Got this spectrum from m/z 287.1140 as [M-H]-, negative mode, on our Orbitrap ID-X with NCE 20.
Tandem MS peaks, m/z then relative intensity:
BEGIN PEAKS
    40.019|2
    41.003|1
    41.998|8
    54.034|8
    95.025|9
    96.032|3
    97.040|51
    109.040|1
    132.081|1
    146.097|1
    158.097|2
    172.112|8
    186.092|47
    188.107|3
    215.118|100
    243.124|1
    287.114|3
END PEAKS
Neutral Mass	288.1222
Precursor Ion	C14H15N4O3-
Fragments	95.025 C4H3N2O-, 41.998 CNO-
Diagnostic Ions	41.998 = cyanate
Formula	C14H16N4O3
Rdbe	9
Groups	carboxylic acid, amide, benzene ring
Smiles	C(C(=O)O)n1cc(C(=O)NCc2c(C)cccc2C)nn1
